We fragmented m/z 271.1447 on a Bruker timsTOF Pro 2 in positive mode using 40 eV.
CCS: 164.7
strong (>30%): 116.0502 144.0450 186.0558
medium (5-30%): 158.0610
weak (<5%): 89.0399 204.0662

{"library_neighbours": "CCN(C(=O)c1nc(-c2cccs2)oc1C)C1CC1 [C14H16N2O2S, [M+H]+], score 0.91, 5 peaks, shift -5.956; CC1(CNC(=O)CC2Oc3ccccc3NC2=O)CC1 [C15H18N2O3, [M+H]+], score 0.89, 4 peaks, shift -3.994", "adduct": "[M+H]+", "formula": "C16H18N2O2", "fragments": "186.0558 C11H8NO2+, 144.0450 C9H6NO+, 116.0502 C8H6N+", "groups": "amide, benzene ring, piperidine", "smiles": "c1cccc(-c2nc(C(=O)N3CCCCC3)c(C)o2)c1", "name": "1-(5-methyl-2-phenyl-1,3-oxazole-4-carbonyl)piperidine"}
